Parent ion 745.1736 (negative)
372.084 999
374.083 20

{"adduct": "[2M-H]-", "neutral_mass": "373.0908", "formula": "C15H17F2N3O4S", "rdbe": "8", "instrument": "Bruker timsTOF Pro 2", "collision_energy": "20 eV", "ccs": "251.6"}
